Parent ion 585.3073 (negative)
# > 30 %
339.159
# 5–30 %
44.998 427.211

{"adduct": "[M+HCOO]-", "formula": "C32H44O7", "fragments": "427.211 C25H31O6-, 339.159 C21H23O4-, 44.998 CHO2-", "smiles": "CC(C)C(=O)OCC(=O)C12OC(C3CCCCC3)OC1CC1C3CCC4=CC(=O)C=CC4(C)C3C(O)CC12C", "name": "Ciclesonide", "instrument": "Orbitrap ID-X", "collision_energy": "NCE 20"}
